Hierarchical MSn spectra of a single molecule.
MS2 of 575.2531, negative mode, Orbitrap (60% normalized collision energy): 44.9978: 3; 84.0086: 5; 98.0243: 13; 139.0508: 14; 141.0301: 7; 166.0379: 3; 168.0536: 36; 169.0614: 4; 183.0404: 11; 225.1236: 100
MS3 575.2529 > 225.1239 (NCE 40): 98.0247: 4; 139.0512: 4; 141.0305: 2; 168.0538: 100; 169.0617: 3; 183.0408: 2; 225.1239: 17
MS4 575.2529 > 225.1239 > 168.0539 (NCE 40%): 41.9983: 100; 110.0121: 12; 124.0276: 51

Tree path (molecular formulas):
C28H39N4O7S- -(C17H22N2O4S)-> C11H17N2O3- -(C4H9)-> C7H8N2O3-
Which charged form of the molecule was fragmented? [M+HCOO]-
Assigned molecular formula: C27H38N4O5S
Please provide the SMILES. Cc1ncsc1-c1ccc(CNC(=O)C2CC(O)CN2C(=O)C(NC(=O)OC(C)(C)C)C(C)(C)C)cc1
Name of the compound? (S,R,S)-AHPC-Boc
